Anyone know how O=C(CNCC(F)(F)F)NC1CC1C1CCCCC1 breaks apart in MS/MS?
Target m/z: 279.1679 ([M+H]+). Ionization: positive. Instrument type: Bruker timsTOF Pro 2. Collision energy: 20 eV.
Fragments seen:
(81.070, 192) C6H9+; (92.031, 33) C3H4F2N+; (112.037, 656) C3H5F3N+; (123.117, 283) C9H15+; (140.144, 1000) C9H18N+; (157.059, 104) C4H8F3N2O+; (169.059, 54) C5H8F3N2O+; (279.169, 126) C13H22F3N2O+
CCS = 165.6
